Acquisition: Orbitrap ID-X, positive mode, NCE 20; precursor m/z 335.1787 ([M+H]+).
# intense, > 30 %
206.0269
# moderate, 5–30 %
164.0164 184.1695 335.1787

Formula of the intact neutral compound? C18H26N2O2S
Connectivity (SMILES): CCCCN(CCCC)C(=O)CCn1c(=O)sc2ccccc21
